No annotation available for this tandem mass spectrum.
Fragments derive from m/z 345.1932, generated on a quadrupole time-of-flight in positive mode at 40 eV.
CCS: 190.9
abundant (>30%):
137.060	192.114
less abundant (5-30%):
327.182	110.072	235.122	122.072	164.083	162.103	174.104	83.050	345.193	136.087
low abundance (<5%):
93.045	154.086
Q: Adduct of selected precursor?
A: [M+H]+
Q: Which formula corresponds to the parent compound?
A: C18H24N4O3
Q: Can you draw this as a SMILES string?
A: CCc1oc(C(=O)NC2CCOCC2Nc2ccnc(C)n2)cc1C
